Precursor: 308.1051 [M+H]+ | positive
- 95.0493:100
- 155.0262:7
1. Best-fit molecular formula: C16H18ClNO3
2. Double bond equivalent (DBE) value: 8
3. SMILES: COc1cc(CC(=O)N(C)Cc2ccc(C)o2)ccc1Cl
4. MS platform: Bruker timsTOF Pro 2
5. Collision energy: 40 eV
6. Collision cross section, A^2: 172.6
